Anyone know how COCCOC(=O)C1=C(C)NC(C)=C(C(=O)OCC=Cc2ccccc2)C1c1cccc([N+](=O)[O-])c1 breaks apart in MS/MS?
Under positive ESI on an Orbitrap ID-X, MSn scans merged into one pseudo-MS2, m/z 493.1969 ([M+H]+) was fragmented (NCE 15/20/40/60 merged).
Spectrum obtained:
strong (>30%): 117.070 [C9H9+] 115.054 [C9H7+] 91.054 [C7H7+]
medium (5-30%): 317.077 [C15H13N2O6+] 226.086 [C14H12NO2+] 89.038 [C7H5+] 65.038 [C5H5+] 63.023 [C5H3+]
weak (<5%): 375.118 [C18H19N2O7+] 271.084 [C15H13NO4+]
